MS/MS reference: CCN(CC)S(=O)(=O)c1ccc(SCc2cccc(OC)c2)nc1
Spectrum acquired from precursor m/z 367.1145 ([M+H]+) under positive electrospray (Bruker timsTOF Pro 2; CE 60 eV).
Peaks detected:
strong (>30%): 91.0546 [C7H7+] 121.0652 [C8H9O+]
medium (5-30%): 77.0392 [C6H5+] 78.0467 [C6H6+] 106.0418 [C7H6O+]
weak (<5%): 65.0392 [C5H5+]
